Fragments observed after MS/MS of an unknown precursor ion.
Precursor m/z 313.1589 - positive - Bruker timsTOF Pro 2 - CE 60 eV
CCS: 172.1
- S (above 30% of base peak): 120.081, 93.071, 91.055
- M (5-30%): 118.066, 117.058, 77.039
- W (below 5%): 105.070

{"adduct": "[M+H]+", "precursor_ion": "C15H25N2O3S+", "formula": "C15H24N2O3S", "rdbe": "5", "groups": "amide, sulfonamide, benzene ring", "smiles": "CC(C)NS(=O)(=O)Cc1ccccc1CNC(=O)C(C)C", "name": "2-methyl-N-[(2-{[(propan-2-yl)sulfamoyl]methyl}phenyl)methyl]propanamide"}
